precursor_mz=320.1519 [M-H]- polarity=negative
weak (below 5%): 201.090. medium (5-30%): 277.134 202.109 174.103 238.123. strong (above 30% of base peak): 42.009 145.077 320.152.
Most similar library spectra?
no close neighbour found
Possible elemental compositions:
C18H19N5O (+0.7 ppm), C12H24ClF4N3 (-1.0 ppm), C14H24FNO6 (+1.3 ppm), C7H22ClF2N9O (-3.8 ppm), C13H19F4N5 (+4.7 ppm); 13 CHNOPSFCl formulas within 5 ppm
Neutral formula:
C18H19N5O
Peak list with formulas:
202.109 C10H12N5-
Enter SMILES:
Cc1ccc(-n2nnnc2CNC(=O)Cc2ccccc2)cc1C
Which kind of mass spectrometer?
Orbitrap ID-X
Collision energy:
20% (normalized)
